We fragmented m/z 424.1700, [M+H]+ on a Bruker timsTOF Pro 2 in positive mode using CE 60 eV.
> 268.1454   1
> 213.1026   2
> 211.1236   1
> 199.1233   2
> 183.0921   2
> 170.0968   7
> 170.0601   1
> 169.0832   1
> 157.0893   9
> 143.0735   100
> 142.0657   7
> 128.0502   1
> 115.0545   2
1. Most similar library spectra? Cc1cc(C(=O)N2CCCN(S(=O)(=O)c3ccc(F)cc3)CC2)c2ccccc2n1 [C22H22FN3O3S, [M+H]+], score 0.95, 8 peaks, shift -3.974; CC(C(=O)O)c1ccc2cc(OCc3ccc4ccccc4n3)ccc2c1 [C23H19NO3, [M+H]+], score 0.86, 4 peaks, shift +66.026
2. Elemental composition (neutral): C23H25N3O3S
3. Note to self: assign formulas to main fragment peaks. 143.0735 C10H9N+, 142.0657 C10H8N+
4. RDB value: 13
5. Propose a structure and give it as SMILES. N1(S(=O)(=O)c2ccc(C)cc2)CCCN(C(=O)c2cc(C)nc3ccccc23)CC1
